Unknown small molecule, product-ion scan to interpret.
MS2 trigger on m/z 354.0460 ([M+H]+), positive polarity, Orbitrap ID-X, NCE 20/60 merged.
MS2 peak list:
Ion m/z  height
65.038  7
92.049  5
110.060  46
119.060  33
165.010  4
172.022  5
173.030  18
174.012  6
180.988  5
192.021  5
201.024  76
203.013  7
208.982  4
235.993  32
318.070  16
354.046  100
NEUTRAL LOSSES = ClH (hydrogen chloride) to 318.070
FORMULA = C18H12ClN3OS
SMILES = Cc1ccnc(-c2nc3scc(-c4ccccc4Cl)c3c(=O)[nH]2)c1
